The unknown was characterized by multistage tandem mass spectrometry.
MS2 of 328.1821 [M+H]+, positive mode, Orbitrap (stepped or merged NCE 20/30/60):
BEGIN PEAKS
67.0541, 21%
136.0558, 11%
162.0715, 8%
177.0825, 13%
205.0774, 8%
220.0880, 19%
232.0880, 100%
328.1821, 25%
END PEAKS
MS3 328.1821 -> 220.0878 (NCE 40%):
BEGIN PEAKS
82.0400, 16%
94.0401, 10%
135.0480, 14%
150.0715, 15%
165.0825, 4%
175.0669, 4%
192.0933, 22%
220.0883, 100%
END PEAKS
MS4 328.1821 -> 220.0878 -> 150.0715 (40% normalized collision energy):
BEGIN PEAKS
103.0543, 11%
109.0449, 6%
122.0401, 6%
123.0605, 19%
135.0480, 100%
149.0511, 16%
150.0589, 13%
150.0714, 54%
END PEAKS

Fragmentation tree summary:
C19H23FN3O+ -(C8H12)-> C11H11FN3O+
1. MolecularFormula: C19H22FN3O
2. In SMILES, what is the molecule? Cc1ccc(-n2ccnc(NCCC3=CCCCC3)c2=O)cc1F
